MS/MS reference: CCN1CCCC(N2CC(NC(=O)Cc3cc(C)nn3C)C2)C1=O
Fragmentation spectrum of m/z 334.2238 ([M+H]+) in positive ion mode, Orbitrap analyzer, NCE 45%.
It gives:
strong (>30%): 98.0960 [C6H12N+] 181.1331 [C10H17N2O+]
medium (5-30%): 58.0648 [C3H8N+] 70.0647 [C4H8N+] 82.0647 [C5H8N+] 84.0803 [C5H10N+] 96.0803 [C6H10N+] 108.0804 [C7H10N+] 109.0756 [C6H9N2+] 137.0705 [C7H9N2O+] 139.1225 [C8H15N2+] 153.1381 [C9H17N2+] 155.1173 [C8H15N2O+]
weak (<5%): 110.0960 [C7H12N+] 143.1175 [C7H15N2O+] 169.1330 [C9H17N2O+]
